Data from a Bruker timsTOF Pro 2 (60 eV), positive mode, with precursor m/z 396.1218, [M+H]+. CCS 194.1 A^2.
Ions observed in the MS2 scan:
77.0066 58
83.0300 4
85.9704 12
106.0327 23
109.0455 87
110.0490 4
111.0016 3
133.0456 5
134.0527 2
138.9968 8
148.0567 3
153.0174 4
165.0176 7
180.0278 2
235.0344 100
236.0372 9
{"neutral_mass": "395.1137", "precursor_ion": "C18H23FN3O2S2+", "fragments": "235.0344 C11H8FN2OS+; 111.0016 C4H3N2S+; 109.0455 C7H6F+; 106.0327 C3H8NOS+; 77.0066 C2H5OS+", "diagnostic_ions": "109.0455 = fluorobenzyl", "formula": "C18H22FN3O2S2", "rdbe": "9", "groups": "urea; benzene ring; thiazole; aryl fluoride", "smiles": "CC1(C)CCN(C(=O)Nc2ncc(Cc3ccc(F)cc3)s2)CCS1=O", "name": "N-{5-[(4-fluorophenyl)methyl]-1,3-thiazol-2-yl}-7,7-dimethyl-1-oxo-1lambda4,4-thiazepane-4-carboxamide"}
